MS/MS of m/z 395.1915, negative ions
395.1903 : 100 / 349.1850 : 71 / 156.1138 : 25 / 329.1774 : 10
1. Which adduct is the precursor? [M+HCOO]-
2. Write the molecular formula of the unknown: C15H25F3N4O2
3. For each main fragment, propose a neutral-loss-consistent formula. 349.1850 C15H24F3N4O2-; 329.1774 C15H23F2N4O2-; 156.1138 C7H14N3O-
4. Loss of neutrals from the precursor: CH2O2 (formic acid from the adduct) to 349.1850
5. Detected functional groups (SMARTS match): amide; tertiary amine; urea; piperidine; trifluoromethyl
6. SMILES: NC(=O)CN1CCC(NC(=O)NC2CCCC(C(F)(F)F)C2)CC1
7. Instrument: Bruker timsTOF Pro 2
8. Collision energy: stepped 20/40/60 eV
9. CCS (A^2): 206.6
